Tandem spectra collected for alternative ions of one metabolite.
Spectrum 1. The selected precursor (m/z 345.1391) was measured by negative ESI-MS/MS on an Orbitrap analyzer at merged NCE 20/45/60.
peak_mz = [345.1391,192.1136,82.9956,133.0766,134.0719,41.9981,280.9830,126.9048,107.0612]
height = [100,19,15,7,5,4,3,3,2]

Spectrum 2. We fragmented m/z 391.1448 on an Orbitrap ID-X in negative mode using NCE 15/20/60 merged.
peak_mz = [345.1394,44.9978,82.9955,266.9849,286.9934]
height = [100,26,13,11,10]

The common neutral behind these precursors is 346.1464 from 345.1391 as [M-H]-, 346.1466 from 391.1448 as [M+HCOO]-.
Give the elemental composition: C17H22N4O2S. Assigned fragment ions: from the [M-H]- precursor, 192.1136 C10H14N3O-, 134.0719 C7H8N3-, 133.0766 C8H9N2-, 82.9956 C4H3S-, 41.9981 CNO-. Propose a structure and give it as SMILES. O=C(CN1CCc2[nH]cnc2C12CCOCC2)NCc1cccs1.
